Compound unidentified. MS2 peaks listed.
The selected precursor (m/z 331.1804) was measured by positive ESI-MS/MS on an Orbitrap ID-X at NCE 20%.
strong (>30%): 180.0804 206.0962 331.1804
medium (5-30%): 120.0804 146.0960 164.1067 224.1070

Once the [M+H]+ adduct is accounted for, M = 331.1804 - 1.0073 = 330.1731 Da.
Considering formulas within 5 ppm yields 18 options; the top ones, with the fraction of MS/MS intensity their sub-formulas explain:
C22H22N2O -0.3 ppm, 100%
C12H20F2N8O +0.9 ppm, 100%
C11H27FN4O4S -1.8 ppm, 74%
C19H23FN2O2 -3.7 ppm, 77%
C15H19FN8 +4.4 ppm, 83%
Tied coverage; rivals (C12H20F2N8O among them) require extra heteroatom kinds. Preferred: C22H22N2O, -0.3 ppm, RDBE 13.
Diagnostic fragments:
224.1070 C15H14NO+, loss of C7H9N
206.0962 C15H12N+, loss of C7H11NO
180.0804 C13H10N+, loss of C9H13NO
164.1067 C10H14NO+, loss of C12H9N
146.0960 C10H12N+, loss of C12H11NO
120.0804 C8H10N+, loss of C14H13NO
Fragment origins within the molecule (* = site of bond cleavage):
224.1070 *CC(O)Cn1c2ccccc2c2ccccc21
206.0962 *CC(*)Cn1c2ccccc2c2ccccc21
180.0804 *Cn1c2ccccc2c2ccccc21
164.1067 *CC(O)CNc1ccc(C)cc1
Which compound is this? 1-(9H-carbazol-9-yl)-3-[(4-methylphenyl)amino]propan-2-ol, C22H22N2O, SMILES Cc1ccc(NCC(O)Cn2c3ccccc3c3ccccc32)cc1.
